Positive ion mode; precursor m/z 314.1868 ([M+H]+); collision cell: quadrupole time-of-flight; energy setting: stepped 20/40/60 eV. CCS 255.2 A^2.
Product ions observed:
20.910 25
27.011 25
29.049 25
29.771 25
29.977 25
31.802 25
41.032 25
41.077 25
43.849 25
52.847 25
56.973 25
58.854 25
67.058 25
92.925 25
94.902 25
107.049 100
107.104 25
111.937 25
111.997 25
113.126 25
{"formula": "C18H23N3O2", "groups": "amide, phenol, benzene ring, pyrazole", "smiles": "O=C(Cn1cccn1)N(Cc1ccc(O)cc1)C1CCCCC1"}
